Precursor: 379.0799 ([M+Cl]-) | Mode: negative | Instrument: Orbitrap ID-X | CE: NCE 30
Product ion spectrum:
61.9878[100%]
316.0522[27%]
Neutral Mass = 344.1103
Candidate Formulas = C13H22F2O6S (0.0 ppm), C16H19ClF2N2O2 (+0.5 ppm), C10H17N8O4P (-1.6 ppm), C12H17F5N4S (+3.2 ppm), C12H20N6O2S2 (+4.6 ppm); 43 CHNOPSFCl formulas within 5 ppm
Formula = C16H19ClF2N2O2
Rdbe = 7
Smiles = O=C(NC1CCC(F)(F)CC1)NC1CCOc2c(Cl)cccc21
